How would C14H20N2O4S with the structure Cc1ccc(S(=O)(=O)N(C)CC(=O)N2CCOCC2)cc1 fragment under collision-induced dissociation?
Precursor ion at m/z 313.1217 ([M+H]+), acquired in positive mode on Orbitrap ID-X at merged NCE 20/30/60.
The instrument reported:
65.0383|0.035; 91.0540|0.411; 109.0645|0.380; 119.0602|0.576; 155.0158|0.674; 198.0582|1.000; 270.0794|0.070; 313.1215|0.348
